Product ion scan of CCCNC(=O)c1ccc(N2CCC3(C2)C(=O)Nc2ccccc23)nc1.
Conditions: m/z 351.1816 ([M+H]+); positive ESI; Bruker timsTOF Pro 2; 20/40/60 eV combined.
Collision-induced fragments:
strong (>30%): 351.1820 [C20H23N4O2+]
medium (5-30%): 132.0448 [C8H6NO+] 132.0811 [C9H10N+] 142.0656 [C10H8N+] 160.0762 [C10H10NO+] 172.0761 [C11H10NO+] 192.1138 [C10H14N3O+] 292.1085 [C17H14N3O2+]
CCS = 194.4
